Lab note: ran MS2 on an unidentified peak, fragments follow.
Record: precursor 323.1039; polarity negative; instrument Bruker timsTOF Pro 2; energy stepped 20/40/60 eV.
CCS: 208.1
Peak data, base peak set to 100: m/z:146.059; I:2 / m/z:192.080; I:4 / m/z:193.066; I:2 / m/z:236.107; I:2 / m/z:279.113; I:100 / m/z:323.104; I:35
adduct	[M-H]-
precursor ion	C18H15N2O4-
neutral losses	CO2 (carbon dioxide) to 279.113
formula	C18H16N2O4
rdbe	12
groups	carboxylic acid, amide, lactam, benzene ring, piperazine
smiles	OC(=O)c1ccc(C(=O)N2CCNC(=O)C2c2ccccc2)cc1
name	4-(3-oxo-2-phenylpiperazine-1-carbonyl)benzoic acid
